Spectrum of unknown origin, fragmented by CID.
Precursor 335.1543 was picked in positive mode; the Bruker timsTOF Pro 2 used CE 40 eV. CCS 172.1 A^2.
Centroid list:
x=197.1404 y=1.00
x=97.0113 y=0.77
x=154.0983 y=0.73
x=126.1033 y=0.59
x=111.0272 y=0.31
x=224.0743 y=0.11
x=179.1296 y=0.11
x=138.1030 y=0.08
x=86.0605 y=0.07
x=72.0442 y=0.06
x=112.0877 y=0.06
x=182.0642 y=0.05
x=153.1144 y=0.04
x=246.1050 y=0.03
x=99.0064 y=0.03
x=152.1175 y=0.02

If [M+H]+ is correct, the neutral compound is 335.1543 - 1.0073 = 334.1470 Da.
Of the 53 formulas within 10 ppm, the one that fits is C16H22N4O2S (+2.0 ppm, RDBE 8).
Peak-by-peak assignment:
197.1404 C9H17N4O+, loss of C7H6OS
154.0983 C7H12N3O+, loss of C9H11NOS
126.1033 C6H12N3+, loss of C10H11NO2S
111.0272 C6H7S+, loss of C10H16N4O2
97.0113 C5H5S+, loss of C11H18N4O2
Structural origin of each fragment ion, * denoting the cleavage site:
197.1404 *N1CCOC(c2nc(CCC)n[nH]2)C1
126.1033 *C(*)c1nc(CCC)n[nH]1
111.0272 *CCc1ccsc1
97.0113 *Cc1ccsc1
Structure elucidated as CCCc1n[nH]c(C2CN(C(=O)CCc3ccsc3)CCO2)n1; its formula is C16H22N4O2S.
